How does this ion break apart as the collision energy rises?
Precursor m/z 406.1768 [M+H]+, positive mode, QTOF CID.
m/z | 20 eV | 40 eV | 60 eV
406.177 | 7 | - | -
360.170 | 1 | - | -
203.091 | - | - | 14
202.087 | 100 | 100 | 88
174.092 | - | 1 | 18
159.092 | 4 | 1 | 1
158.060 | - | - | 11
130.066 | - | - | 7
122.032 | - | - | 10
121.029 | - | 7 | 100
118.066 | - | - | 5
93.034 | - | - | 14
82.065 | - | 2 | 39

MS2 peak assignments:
202.087 C12H12NO2+; 174.092 C11H12NO+; 158.060 C10H8NO+; 82.065 C5H8N+
Which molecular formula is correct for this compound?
C23H23N3O4
Structure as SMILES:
c1(C(=O)NC(Cc2c[nH]c3ccccc23)C(=O)O)ccc(N2CCCCC2=O)cc1
What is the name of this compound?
(2S)-3-(1H-indol-3-yl)-2-{[4-(2-oxopiperidin-1-yl)phenyl]formamido}propanoic acid
